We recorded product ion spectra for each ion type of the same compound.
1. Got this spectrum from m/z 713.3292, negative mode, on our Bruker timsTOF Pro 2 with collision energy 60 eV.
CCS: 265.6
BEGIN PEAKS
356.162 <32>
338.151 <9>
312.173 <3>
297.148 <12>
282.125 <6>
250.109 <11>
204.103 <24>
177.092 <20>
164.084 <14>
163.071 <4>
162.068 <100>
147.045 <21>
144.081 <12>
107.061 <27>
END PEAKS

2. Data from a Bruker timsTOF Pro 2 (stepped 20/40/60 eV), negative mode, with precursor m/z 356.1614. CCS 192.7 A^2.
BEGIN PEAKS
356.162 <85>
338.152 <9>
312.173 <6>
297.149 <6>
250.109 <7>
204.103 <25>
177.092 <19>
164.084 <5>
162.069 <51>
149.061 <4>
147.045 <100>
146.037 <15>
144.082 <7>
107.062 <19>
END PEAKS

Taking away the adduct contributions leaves 357.1682 from 713.3292 as [2M-H]-, 357.1687 from 356.1614 as [M-H]-.
Which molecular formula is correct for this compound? C19H23N3O4. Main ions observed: from the [2M-H]- precursor, 356.162 C19H22N3O4-, 204.103 C12H14NO2-, 162.068 C8H8N3O-, 147.045 C9H7O2-, 107.061 C6H7N2-. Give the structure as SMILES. COc1cc2c(cc1OC)C(CC(=O)O)N(Cc1nccnc1C)CC2.
